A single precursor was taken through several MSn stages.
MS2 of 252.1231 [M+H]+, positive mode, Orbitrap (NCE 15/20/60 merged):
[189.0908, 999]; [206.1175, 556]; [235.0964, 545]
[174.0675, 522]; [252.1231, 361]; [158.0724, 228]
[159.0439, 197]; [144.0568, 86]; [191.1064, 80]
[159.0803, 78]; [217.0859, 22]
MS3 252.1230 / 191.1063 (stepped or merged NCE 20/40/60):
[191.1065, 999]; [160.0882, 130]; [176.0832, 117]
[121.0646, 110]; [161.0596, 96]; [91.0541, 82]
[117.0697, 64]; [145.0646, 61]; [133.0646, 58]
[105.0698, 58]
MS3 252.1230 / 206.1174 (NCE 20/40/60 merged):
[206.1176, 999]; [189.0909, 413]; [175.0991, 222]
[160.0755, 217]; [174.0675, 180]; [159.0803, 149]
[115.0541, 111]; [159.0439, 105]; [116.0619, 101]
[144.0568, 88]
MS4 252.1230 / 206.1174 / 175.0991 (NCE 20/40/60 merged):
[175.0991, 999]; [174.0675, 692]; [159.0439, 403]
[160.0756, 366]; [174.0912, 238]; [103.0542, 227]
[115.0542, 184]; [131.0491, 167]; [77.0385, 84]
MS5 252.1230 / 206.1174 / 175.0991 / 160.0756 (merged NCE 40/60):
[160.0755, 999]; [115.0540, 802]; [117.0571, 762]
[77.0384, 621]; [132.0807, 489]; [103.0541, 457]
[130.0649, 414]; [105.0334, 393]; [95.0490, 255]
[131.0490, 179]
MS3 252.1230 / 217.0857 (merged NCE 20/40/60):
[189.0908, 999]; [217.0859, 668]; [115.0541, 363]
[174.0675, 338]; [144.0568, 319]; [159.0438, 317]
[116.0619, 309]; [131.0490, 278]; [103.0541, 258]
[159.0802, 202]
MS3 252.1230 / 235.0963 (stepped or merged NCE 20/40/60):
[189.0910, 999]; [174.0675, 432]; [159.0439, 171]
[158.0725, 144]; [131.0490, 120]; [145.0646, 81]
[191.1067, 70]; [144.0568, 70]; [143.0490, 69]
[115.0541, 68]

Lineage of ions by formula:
C13H18NO4+, minus CH3NO2 gives C12H15O2+
C13H18NO4+, minus CH2O2 gives C12H16NO2+, minus CH3O gives C11H13NO+, minus CH3 gives C10H10NO+
C13H18NO4+, minus H5NO gives C13H13O3+
C13H18NO4+, minus H3N gives C13H15O4+
{"formula": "C13H17NO4", "smiles": "COc1ccc(OC)c2c1CCC(N)(C(=O)O)C2"}
